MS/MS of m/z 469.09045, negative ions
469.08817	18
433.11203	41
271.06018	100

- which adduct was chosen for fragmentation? [M+Cl]-
- State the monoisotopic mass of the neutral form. 434.1213
- Neutral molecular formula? C21H22O10
- Chemotaxonomic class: Phenylpropanoids and polyketides > Flavonoids > Flavonoid glycosides
- NPClassifier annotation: Shikimates and Phenylpropanoids; Flavonoids; Flavanones
- Name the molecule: Prunin
- Suggested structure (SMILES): O=C1CC(c2ccc(O)cc2)Oc2cc(OC3OC(CO)C(O)C(O)C3O)cc(O)c21
- What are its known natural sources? Prunus avium, Prunus davidiana, Prunus persica, Viscum coloratum, among others
- Which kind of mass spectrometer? Orbitrap ID-X
- Which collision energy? NCE 15%
